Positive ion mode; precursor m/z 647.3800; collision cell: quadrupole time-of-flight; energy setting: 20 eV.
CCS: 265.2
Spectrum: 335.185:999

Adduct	[2M+Na]+
Formula	C18H24N4O
Precursor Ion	C36H48N8NaO2+
Rdbe	9
